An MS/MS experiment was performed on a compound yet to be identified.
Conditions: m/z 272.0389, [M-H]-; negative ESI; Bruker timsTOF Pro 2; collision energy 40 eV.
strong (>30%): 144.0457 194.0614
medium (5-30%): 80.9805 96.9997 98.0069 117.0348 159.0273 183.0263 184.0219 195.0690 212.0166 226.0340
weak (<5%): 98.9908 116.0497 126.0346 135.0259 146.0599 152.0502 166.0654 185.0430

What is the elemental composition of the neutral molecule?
C14H11NO3S
Identify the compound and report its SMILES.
O=C(O)c1csc(NC(=O)C2Cc3ccccc32)c1
